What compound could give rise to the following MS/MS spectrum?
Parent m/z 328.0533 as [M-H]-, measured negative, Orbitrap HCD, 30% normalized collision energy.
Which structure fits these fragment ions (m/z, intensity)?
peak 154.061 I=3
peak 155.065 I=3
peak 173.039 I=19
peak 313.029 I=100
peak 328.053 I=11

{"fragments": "313.029 C12H12ClN3O3S-, 173.039 C6H9N2O2S-", "formula": "C13H16ClN3O3S", "rdbe": "7", "groups": "methoxy, aniline nitrogen, sulfonamide, benzene ring, imidazole, aryl chloride", "smiles": "COc1ccc(NS(=O)(=O)c2cn(C(C)C)cn2)cc1Cl"}
